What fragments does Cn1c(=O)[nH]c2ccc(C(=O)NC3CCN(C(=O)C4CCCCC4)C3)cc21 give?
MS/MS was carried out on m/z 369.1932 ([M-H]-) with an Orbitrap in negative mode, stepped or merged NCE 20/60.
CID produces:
Peak m/z   int        Ion
132.0325   0.214      C7H4N2O-
147.0559   0.841      C8H7N2O-
172.0512   0.118      C9H6N3O-
190.0617   0.055      C9H8N3O2-
200.0825   0.029      C11H10N3O-
216.0774   0.024      C11H10N3O2-
369.1931   1.000      C20H25N4O3-
